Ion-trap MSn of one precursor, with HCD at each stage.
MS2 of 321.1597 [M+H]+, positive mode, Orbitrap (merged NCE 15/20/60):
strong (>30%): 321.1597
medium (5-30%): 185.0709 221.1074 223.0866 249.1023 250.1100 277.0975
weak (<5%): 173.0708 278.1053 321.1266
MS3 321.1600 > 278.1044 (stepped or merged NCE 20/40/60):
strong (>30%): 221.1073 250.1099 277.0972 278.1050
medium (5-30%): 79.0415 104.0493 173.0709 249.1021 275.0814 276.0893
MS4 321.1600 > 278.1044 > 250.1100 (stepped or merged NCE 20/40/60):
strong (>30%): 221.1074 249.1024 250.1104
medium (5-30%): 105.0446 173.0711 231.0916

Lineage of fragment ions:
C20H21N2O2+ -(C3H7)-> C17H14N2O2+ -(CO)-> C16H14N2O+
{"formula": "C20H20N2O2", "smiles": "CCCCc1c(O)cc(-c2ccncc2)n(-c2ccccc2)c1=O"}
